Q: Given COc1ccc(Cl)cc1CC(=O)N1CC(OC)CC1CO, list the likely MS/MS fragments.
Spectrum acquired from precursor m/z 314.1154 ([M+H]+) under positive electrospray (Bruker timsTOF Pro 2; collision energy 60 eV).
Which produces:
80.0492:2 82.0657:9 89.0390:21 91.0548:6 99.0003:10 100.0769:2 125.0158:100 127.0322:3 155.0267:6
Collision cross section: 169.9
